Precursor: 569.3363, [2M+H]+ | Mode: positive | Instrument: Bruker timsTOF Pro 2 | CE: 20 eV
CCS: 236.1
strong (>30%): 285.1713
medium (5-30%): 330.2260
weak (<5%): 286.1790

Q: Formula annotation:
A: C16H20N4O
Q: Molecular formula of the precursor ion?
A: C32H41N8O2+
Q: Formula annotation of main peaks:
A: 285.1713 C16H21N4O+
